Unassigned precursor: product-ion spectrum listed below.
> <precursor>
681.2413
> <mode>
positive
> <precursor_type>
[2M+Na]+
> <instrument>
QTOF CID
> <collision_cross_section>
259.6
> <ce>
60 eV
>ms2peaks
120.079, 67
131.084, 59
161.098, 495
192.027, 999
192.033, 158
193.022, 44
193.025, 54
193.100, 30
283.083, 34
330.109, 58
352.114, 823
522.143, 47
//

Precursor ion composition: C36H38N2NaO10+. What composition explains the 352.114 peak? C18H19NNaO5+. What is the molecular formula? C18H19NO5. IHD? 10. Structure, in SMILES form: Cc1cc(C(=O)NC2CCOc3c2ccc(C)c3C)oc1C(=O)O.
